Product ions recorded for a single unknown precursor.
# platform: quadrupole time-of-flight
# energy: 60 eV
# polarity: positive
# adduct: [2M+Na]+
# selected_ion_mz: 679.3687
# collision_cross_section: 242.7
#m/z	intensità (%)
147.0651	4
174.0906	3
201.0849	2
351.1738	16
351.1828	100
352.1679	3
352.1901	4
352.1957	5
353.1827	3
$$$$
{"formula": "C18H24N4O2", "smiles": "COC(C)c1cccc(NC2CCCN(c3cnn(C)c3)C2=O)c1"}
